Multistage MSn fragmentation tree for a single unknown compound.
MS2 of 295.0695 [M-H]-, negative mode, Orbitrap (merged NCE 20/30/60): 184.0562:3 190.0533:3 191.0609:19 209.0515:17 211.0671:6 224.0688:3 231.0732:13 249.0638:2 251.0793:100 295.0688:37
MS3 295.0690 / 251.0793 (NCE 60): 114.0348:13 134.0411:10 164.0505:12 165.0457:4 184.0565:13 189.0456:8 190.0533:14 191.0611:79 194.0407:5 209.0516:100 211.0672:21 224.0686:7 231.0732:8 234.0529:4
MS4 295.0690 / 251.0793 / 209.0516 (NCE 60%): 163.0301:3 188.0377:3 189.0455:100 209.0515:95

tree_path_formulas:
C14H10F3N2O2-, minus CO2 gives C13H10F3N2-, minus F2H4 gives C13H6FN2-
Which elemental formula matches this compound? C14H11F3N2O2. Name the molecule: Flunixin. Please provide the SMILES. Cc1c(Nc2ncccc2C(=O)O)cccc1C(F)(F)F.
